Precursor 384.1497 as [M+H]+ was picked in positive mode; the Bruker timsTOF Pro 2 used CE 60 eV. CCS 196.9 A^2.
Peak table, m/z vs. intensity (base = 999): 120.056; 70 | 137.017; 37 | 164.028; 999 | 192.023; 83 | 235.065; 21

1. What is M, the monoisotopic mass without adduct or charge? 383.1416
2. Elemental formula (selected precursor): C19H22N5O2S+
3. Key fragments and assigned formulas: 192.023 C8H6N3OS+; 164.028 C7H6N3S+; 137.017 C6H5N2S+
4. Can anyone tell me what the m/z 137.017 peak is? C6H5N2S+
5. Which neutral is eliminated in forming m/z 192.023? C11H16N2O
6. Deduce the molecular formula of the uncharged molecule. C19H21N5O2S
7. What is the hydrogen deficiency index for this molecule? 12
8. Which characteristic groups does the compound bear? amide; methoxy; secondary amine; benzene ring; piperazine; pyrazole; thiazole
9. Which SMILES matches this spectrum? c1nn(C)cc1-c1ncc(C(=O)N2CCNCC2c2ccccc2OC)s1
